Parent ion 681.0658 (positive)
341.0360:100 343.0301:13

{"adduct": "[2M+H]+", "neutral_mass": "340.0285", "formula": "C14H13ClN2O4S", "precursor_ion": "C28H27Cl2N4O8S2+", "instrument": "Bruker timsTOF Pro 2", "collision_energy": "20 eV", "ccs": "224.3"}
